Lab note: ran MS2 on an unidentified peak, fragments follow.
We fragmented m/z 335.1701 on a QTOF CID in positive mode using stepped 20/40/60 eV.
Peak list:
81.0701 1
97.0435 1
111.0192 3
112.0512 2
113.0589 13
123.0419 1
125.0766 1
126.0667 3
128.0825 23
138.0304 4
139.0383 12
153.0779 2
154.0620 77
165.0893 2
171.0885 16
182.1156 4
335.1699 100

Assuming [M+H]+, what neutral mass results? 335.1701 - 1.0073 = 334.1628 Da.
35 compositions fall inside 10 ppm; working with C14H21F3N4O2 (+3.5 ppm; RDBE 5).
Sub-formulas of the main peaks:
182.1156 C8H15F3N+, loss of C6H7N3O2
171.0885 C6H11N4O2+, loss of C8H11F3
154.0620 C6H8N3O2+, loss of C8H14F3N
138.0304 C5H4N3O2+, loss of C9H18F3N
128.0825 C5H10N3O+, loss of C9H12F3NO
Assign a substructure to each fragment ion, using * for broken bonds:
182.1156 *NC1CCCCC1CC(F)(F)F
171.0885 *NC(=O)Nc1cc(OC)n(C)n1
154.0620 *C(=O)Nc1cc(OC)n(C)n1
128.0825 *Nc1cc(OC)n(C)n1
Record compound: 3-(5-methoxy-1-methyl-1H-pyrazol-3-yl)-1-[(1S,2S)-2-(2,2,2-trifluoroethyl)cyclohexyl]urea [C14H21F3N4O2] COc1cc(NC(=O)NC2CCCCC2CC(F)(F)F)nn1C
